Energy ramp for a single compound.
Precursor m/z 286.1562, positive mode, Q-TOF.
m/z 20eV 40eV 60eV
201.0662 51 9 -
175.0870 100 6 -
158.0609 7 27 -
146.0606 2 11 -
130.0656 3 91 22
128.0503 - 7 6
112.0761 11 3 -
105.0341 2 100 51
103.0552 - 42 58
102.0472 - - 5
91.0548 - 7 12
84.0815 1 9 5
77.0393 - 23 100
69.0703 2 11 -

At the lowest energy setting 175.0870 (C10H11N2O+) is the base peak; at the highest, 77.0393 (C6H5+) is.
{"adduct": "[M+H]+", "fragments": "201.0662 C11H9N2O2+; 175.0870 C10H11N2O+; 158.0609 C10H8NO+; 146.0606 C9H8NO+; 130.0656 C9H8N+; 112.0761 C6H10NO+; 77.0393 C6H5+; 69.0703 C5H9+", "formula": "C16H19N3O2", "smiles": "CCC1CCN1C(=O)NCc1cc(-c2ccccc2)on1", "name": "2-ethyl-N-[(5-phenyl-1,2-oxazol-3-yl)methyl]azetidine-1-carboxamide"}
